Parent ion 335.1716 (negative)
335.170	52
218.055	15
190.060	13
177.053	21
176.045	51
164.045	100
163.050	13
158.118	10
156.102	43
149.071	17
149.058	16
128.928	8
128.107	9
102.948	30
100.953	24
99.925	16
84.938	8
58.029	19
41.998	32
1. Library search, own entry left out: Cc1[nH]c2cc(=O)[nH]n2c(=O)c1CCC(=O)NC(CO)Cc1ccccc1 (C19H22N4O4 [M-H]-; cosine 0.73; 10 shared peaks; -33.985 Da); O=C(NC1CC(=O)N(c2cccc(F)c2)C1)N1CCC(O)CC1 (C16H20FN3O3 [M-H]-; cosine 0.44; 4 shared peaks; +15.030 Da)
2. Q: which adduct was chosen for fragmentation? [M-H]-
3. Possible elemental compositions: C10H25N8O3P (+0.5 ppm), C15H28O8 (+1.4 ppm), C16H24N4O4 (-2.6 ppm); 13 CHNOPSFCl formulas within 5 ppm
4. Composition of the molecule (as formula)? C16H24N4O4
5. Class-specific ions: 41.998 = cyanate
6. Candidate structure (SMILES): CCC(C)C(CO)NC(=O)CCc1c(C)[nH]c2cc(=O)[nH]n2c1=O
7. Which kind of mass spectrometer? Orbitrap ID-X
8. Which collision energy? 45% (normalized)
